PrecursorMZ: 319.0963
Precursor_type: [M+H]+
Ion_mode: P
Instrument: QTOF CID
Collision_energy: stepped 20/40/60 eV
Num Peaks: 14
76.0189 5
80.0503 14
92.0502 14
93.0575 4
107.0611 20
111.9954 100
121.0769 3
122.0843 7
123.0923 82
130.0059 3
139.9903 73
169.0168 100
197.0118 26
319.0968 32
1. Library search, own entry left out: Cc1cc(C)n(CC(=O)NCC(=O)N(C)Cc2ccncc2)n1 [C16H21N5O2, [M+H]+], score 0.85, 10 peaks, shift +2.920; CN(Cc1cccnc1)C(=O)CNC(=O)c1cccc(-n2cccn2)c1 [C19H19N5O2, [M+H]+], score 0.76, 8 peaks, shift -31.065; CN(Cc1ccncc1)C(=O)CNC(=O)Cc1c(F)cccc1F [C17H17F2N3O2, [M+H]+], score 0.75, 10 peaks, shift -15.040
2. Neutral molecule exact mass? 318.0884
3. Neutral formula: C15H15ClN4O2
4. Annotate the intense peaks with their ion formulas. 197.0118 C8H6ClN2O2+; 169.0168 C7H6ClN2O+; 139.9903 C6H3ClNO+; 123.0923 C7H11N2+; 111.9954 C5H3ClN+; 107.0611 C6H7N2+; 92.0502 C6H6N+; 80.0503 C5H6N+
5. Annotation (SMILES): CN(Cc1ccncc1)C(=O)CNC(=O)c1ccc(Cl)cn1
6. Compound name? 2-[(5-chloropyridin-2-yl)formamido]-N-methyl-N-[(pyridin-4-yl)methyl]acetamide
